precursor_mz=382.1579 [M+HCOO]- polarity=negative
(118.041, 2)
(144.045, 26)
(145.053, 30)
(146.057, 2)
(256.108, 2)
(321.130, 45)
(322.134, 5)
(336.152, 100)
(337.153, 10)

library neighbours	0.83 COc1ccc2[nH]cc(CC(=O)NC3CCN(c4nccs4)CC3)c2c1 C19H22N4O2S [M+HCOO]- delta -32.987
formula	C17H21F2N3O2
precursor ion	C18H22F2N3O4-
neutral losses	CH2O2 (formic acid from the adduct) to 336.152
groups	amide, methoxy, tertiary amine, benzene ring, indole, pyrrolidine
smiles	COc1ccc2[nH]cc(CC(=O)NC3CCN(CC(F)F)C3)c2c1
instrument	Bruker timsTOF Pro 2
collision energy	20/40/60 eV combined
ccs	258.5
